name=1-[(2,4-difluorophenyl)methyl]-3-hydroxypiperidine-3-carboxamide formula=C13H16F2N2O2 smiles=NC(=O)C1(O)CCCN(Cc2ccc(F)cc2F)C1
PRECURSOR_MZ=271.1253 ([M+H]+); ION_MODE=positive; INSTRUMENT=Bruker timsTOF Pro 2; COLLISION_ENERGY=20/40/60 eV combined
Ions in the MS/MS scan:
strong (>30%): 127.036 [C7H5F2+] 271.126 [C13H17F2N2O2+]
medium (5-30%): 101.020 107.030 [C7H4F+] 226.104 [C12H14F2NO+]
